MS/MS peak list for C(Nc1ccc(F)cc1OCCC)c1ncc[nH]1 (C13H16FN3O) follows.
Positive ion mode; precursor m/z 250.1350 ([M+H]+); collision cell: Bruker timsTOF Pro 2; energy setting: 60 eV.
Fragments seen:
m/z (Th) | relative abundance | ion
:-: | :-: | :-:
69.0451 | 9 | C3H5N2+
81.0451 | 100 | C4H5N2+
83.0296 | 28 | C5H4F+
90.0340 | 4 | C6H4N+
95.0296 | 6 | C6H4F+
98.0406 | 13 | C5H5FN+
110.0403 | 19 | C6H5FN+
111.0246 | 5 | C6H4FO+
112.0553 | 5 | C6H7FN+
126.0358 | 4 | C6H5FNO+
127.0433 | 17 | C6H6FNO+
138.0351 | 5 | C7H5FNO+
CCS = 157.9
